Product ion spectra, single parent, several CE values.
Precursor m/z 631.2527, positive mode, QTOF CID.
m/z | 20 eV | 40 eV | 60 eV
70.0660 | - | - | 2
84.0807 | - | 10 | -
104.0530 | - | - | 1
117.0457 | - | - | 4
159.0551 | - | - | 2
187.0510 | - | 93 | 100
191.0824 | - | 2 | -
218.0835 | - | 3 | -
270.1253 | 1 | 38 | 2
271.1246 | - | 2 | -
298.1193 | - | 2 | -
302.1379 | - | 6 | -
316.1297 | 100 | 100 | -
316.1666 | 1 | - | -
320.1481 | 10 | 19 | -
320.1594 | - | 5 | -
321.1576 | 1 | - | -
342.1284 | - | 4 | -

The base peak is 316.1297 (C16H18N3O4+) when the collision energy is low and 187.0510 (C10H7N2O2+) when it is high.
{"adduct": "[2M+H]+", "fragments": "316.1297 C16H18N3O4+, 270.1253 C15H16N3O2+, 187.0510 C10H7N2O2+, 84.0807 C5H10N+", "formula": "C16H17N3O4", "smiles": "Cc1nc(-c2cccc(C(=O)N3CCCCC3C(=O)O)c2)no1"}
